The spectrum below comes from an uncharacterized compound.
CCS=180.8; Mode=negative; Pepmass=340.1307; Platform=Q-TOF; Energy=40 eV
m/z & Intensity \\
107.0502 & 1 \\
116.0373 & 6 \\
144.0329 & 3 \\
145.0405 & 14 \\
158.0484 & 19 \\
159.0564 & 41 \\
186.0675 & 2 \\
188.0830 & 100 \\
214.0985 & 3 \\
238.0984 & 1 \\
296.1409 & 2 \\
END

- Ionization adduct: [M-H]-
- What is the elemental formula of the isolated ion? C18H18N3O4-
- Fragment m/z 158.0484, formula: C9H6N2O-
- Formula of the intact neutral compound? C18H19N3O4
- Degree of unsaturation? 11
- Which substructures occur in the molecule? carboxylic acid; tertiary amine; benzene ring; furan; pyrimidine
- 2D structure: Cc1cc(C(C)N(C)Cc2nc3ccccc3c(=O)[nH]2)oc1C(=O)O
